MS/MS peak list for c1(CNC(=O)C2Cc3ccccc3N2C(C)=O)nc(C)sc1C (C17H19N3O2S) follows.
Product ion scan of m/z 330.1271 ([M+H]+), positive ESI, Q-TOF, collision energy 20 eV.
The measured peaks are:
85.0111 (25), 118.0657 (575, C8H8N+), 126.0376 (530, C6H8NS+), 143.0641 (93, C6H11N2S+), 160.0763 (999, C10H10NO+), 187.0875 (133, C11H11N2O+), 188.0713 (434, C11H10NO2+), 243.0958 (55, C14H15N2S+), 288.1171 (234, C15H18N3OS+), 312.1171 (650, C17H18N3OS+), 330.1276 (597, C17H20N3O2S+)
